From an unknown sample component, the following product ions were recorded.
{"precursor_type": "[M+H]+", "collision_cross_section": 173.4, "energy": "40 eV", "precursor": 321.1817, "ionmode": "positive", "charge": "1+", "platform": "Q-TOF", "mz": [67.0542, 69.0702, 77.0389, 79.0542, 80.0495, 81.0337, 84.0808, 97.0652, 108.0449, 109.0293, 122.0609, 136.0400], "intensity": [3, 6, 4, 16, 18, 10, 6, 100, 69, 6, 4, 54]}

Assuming [M+H]+, subtracting the adduct gives 321.1817 - 1.0073 = 320.1744 Da for the neutral.
Accurate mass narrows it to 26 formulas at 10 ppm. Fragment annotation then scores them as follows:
C10H24N8O2S +0.4 ppm, 82%
C17H24N2O4 +2.5 ppm, 100%
C15H21FN6O -5.2 ppm, 98%
C11H25N6O3P +5.8 ppm, 82%
C10H21FN8O3 +7.4 ppm, 82%
Fragment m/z 109.0293 (C6H5O2+) is derivable from C17H24N2O4 only; C15H21FN6O lacks the atoms for it.
The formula C17H24N2O4 best accounts for the observed fragments, at +2.5 ppm and RDBE 7.
Fragment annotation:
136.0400 C7H6NO2+, loss of C10H19NO2
108.0449 C6H6NO+, loss of C11H19NO3
97.0652 C6H9O+, loss of C11H16N2O3
80.0495 C5H6N+, loss of C12H19NO4
79.0542 C6H7+, loss of C11H18N2O4
Annotation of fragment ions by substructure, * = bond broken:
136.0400 *C(=O)c1ocnc1C1CC1
108.0449 *c1ocnc1C1CC1
97.0652 *CC1(*)CCCOC1
Structure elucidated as CC1(C)CN(C(=O)c2ocnc2C2CC2)CC2(CCCOC2)O1; its formula is C17H24N2O4.
